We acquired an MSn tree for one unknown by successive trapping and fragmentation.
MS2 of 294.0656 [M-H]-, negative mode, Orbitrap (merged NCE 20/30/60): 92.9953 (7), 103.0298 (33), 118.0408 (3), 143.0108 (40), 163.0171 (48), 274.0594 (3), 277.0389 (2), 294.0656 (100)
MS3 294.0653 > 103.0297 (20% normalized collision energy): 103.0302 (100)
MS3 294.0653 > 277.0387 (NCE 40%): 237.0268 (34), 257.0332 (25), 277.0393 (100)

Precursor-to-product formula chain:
C14H8F4N3- -(C8H5F4N)-> C6H3N2-
C14H8F4N3- -(H3N)-> C14H5F4N2-
What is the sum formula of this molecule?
C14H9F4N3
Give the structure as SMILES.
N#Cc1ccc(NCc2cc(F)cc(C(F)(F)F)c2)cn1
